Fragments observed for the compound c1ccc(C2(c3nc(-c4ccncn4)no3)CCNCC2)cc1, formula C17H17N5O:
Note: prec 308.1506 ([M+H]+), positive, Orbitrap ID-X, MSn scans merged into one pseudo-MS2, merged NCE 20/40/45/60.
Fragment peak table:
strong (>30%): 42.0337 56.0492 158.0962 308.1506
medium (5-30%): 65.0385 91.0541 115.0541 131.0854 143.0728 160.1119 170.0963
weak (<5%): 89.0385 105.0695 141.0697 263.1164 275.1291
